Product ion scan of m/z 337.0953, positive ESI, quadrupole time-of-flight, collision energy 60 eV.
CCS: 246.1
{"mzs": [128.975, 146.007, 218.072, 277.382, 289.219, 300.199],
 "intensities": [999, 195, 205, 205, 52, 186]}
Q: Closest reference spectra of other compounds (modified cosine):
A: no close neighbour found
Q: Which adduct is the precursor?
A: [M+H]+
Q: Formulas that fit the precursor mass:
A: C16H17ClN2O4 (+1.0 ppm), C14H21FO4S2 (+4.4 ppm), C16H20Cl2F2O (+6.2 ppm); 95 CHNOPSFCl formulas within 10 ppm
Q: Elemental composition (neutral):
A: C16H17ClN2O4
Q: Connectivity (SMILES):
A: COC1CC(COc2cccnc2)N(C(=O)c2ccoc2Cl)C1
